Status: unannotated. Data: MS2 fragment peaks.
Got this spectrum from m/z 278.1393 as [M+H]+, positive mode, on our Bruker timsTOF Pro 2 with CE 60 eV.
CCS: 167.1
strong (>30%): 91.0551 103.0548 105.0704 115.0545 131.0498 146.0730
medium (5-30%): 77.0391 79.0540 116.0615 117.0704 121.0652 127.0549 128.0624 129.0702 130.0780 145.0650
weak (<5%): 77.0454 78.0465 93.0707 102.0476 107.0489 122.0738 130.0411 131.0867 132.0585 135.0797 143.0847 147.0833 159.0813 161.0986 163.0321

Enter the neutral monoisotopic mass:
277.1314
Write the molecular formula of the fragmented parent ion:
C15H20NO4+
Which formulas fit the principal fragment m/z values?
146.0730 C10H10O+, 145.0650 C10H9O+, 131.0498 C9H7O+, 128.0624 C10H8+, 115.0545 C9H7+, 105.0704 C8H9+, 103.0548 C8H7+, 91.0551 C7H7+
What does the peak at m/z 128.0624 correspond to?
C10H8+
Mass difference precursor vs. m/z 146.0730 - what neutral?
C5H10NO3
What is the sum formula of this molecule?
C15H19NO4
How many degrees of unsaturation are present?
7
Moieties:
carboxylic acid; amide; methoxy; benzene ring
Deduced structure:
N(CCC(=O)O)C(=O)C1(c2ccc(C)c(OC)c2)CC1
